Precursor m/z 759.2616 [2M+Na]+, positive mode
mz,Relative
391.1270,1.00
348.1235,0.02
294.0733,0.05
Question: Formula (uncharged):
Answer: C20H20N2O5
Question: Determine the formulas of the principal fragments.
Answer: 391.1270 C20H20N2NaO5+
Question: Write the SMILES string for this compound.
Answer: NC(=O)c1ccccc1OCc1cccc(C(=O)N2CCCC2C(=O)O)c1
Question: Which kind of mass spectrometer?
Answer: Bruker timsTOF Pro 2
Question: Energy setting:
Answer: 40 eV
Question: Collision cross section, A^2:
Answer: 261.5
